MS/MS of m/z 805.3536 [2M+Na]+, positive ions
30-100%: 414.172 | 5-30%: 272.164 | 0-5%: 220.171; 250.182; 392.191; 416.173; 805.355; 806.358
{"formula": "C21H29NO4S", "smiles": "O=C(N1CCCC2(CCCC2)C1)C1(S(=O)(=O)c2ccccc2)CCOCC1", "instrument": "Bruker timsTOF Pro 2", "collision_energy": "20/40/60 eV combined", "ccs": "274.3"}
